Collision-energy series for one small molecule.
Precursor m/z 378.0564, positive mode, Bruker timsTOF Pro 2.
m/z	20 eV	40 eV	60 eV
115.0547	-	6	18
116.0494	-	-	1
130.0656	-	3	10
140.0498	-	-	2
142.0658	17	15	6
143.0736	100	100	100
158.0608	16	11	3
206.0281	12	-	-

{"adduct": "[M+H]+", "fragments": "206.0281 C10H8NO2S+, 143.0736 C10H9N+, 142.0658 C10H8N+", "formula": "C18H16ClNO4S", "smiles": "c1c(OC)c(Cl)cc(OC)c1S(=O)(=O)Nc1cccc2ccccc12"}
